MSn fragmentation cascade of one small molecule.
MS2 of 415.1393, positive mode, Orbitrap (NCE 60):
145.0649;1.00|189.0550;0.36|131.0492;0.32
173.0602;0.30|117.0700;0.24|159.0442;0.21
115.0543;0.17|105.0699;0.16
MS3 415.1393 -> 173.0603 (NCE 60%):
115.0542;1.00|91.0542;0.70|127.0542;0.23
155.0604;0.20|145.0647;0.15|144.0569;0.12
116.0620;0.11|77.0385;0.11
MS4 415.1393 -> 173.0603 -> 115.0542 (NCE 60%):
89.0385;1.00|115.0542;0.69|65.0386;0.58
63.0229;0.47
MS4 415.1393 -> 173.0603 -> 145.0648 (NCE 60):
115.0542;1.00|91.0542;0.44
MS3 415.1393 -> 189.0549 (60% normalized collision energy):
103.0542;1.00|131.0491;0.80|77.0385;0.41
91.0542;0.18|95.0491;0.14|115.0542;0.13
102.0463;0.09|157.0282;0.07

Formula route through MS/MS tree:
C22H23O8+ -(C11H14O6)-> C11H9O2+ -(C2H2O2)-> C9H7+
C22H23O8+ -(C11H14O6)-> C11H9O2+ -(CO)-> C10H9O+
C22H23O8+ -(C11H14O5)-> C11H9O3+
Adduct: [M+H]+
Formula: C22H22O8
Class: Lignans, neolignans and related compounds > Lignan lactones
Np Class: Shikimates and Phenylpropanoids / Lignans
Smiles: COc1cc(C2c3cc4c(c(O)c3CC3COC(=O)C32)OCO4)cc(OC)c1OC
Name: beta-Peltatin
